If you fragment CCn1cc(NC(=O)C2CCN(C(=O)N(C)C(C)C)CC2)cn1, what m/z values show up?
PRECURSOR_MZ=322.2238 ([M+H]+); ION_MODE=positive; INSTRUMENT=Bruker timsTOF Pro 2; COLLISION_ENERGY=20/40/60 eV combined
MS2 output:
84.081[19%] C5H10N+
94.066[4%] C6H8N+
100.076[23%] C5H10NO+
110.072[17%] C5H8N3+
112.077[100%] C6H10NO+
138.067[6%] C6H8N3O+
162.103[15%] C9H12N3+
205.145[22%] C11H17N4+
206.129[12%] C11H16N3O+
211.144[4%] C11H19N2O2+
221.140[3%] C11H17N4O+
249.135[55%] C12H17N4O2+
322.224[26%] C16H28N5O2+
